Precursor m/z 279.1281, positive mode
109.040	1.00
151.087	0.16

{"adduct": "[M+H]+", "candidate_formulas": "C14H24Cl2O (+1.4 ppm), C10H19FN4O2S (-1.6 ppm), C7H17F3N4O4 (+2.3 ppm), C13H18N4OS (+2.5 ppm), C10H16F6N2 (-3.4 ppm); 21 CHNOPSFCl formulas within 10 ppm", "formula": "C13H18N4OS", "smiles": "Cc1nn(C(C)C)cc1C(=O)N(C)Cc1nccs1", "name": "N,3-dimethyl-1-(propan-2-yl)-N-[(1,3-thiazol-2-yl)methyl]-1H-pyrazole-4-carboxamide", "instrument": "Bruker timsTOF Pro 2", "collision_energy": "40 eV", "ccs": "167.5"}
